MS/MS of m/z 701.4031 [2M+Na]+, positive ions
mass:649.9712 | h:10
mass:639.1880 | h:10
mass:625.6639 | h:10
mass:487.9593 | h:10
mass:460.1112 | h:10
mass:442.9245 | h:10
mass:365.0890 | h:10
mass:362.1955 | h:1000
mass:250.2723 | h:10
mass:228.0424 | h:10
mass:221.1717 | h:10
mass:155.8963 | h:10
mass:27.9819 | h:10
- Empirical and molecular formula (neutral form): C19H25N5O
- Which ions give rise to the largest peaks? 362.1955 C19H25N5NaO+
- Compound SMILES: Cc1cc(CNC(=O)N(C)C2CCc3ccccc32)nc(N(C)C)n1
- Instrument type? Bruker timsTOF Pro 2
- CE: 20 eV
- CCS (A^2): 258.0
